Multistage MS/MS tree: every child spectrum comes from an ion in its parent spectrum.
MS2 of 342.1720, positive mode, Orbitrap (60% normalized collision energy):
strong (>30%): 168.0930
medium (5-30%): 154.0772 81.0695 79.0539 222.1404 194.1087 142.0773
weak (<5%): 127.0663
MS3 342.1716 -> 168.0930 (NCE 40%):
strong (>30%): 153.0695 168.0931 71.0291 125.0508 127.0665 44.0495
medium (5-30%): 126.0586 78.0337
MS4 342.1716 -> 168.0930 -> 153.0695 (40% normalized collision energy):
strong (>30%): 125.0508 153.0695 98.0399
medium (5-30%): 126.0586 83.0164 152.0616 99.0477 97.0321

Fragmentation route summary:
C18H21FN5O+ -(C10H10N2O)-> C8H11FN3+ -(CH3)-> C7H8FN3+
ADDUCT: [M+H]+
FORMULA: C18H20FN5O
SMILES: CCc1ncnc(N2CCCC(COc3cc(C#N)ccn3)C2)c1F
